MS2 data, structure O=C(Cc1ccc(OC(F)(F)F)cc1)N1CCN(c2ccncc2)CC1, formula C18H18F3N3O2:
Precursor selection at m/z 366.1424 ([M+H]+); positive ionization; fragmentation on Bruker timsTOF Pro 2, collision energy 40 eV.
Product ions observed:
strong (over 30%)	121.076,164.119,272.089,366.143
medium (5 to 30%)	70.066,93.057,95.061,107.061,108.068,175.037,201.052
weak (up to 5%)	80.050,163.110,172.075,244.095
